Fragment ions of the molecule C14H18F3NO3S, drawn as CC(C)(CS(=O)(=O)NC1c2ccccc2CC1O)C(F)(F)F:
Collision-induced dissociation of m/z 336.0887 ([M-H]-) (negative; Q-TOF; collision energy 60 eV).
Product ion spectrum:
strong (over 30%)	78.9739 [HNO2S-]; 63.9638 [O2S-]
medium (5 to 30%)	204.0302 [C8H8F2NOS-]; 189.0205 [C5H8F3O2S-]; 187.0240; 168.0566; 144.0452; 134.0279 [C4H8NO2S-]; 88.0004
weak (up to 5%)	188.0280; 188.0216; 188.0173 [C10H6NOS-]; 171.0098 [C5H6F3OS-]; 159.0156; 120.0316; 89.0140
CCS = 168.9
